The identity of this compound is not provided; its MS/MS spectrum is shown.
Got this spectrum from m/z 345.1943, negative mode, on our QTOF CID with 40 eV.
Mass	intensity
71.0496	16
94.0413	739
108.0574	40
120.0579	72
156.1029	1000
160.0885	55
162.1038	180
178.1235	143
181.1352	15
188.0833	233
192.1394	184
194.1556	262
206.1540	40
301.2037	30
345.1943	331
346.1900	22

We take [M-H]-, so the intact neutral weighs 345.1943 + 1.0073 = 346.2016 Da.
10 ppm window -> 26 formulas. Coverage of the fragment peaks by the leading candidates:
C16H31N2O4P -1.6 ppm, 99%
C17H31ClN2O3 -2.1 ppm, 99%
C18H26N4O3 +3.1 ppm, 99%
C12H27N8O2P +6.1 ppm, 92%
C11H23FN10O2 +7.6 ppm, 92%
Tie-break: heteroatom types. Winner C18H26N4O3 (+3.1 ppm, RDBE 8); runner-up C16H31N2O4P needs more element kinds.
Formulas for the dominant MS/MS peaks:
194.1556 C12H20NO-, loss of C6H5N3O2
192.1394 C12H18NO-, loss of C6H7N3O2
188.0833 C10H10N3O-, loss of C8H15NO2
178.1235 C11H16NO-, loss of C7H9N3O2
162.1038 C9H12N3-, loss of C9H13NO3
156.1029 C8H14NO2-, loss of C10H11N3O
94.0413 C4H4N3-, loss of C14H21NO3
Pieces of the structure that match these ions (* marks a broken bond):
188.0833 *C(=O)C1CCN(c2cnccn2)CC1
162.1038 *C1CCN(c2cnccn2)CC1
156.1029 *N1CCCC(CCC(=O)O)C1
94.0413 *N(*)c1cnccn1
Taken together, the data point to 3-{1-[1-(pyrazin-2-yl)piperidine-4-carbonyl]piperidin-3-yl}propanoic acid (C18H26N4O3; O=C(O)CCC1CCCN(C(=O)C2CCN(c3cnccn3)CC2)C1).
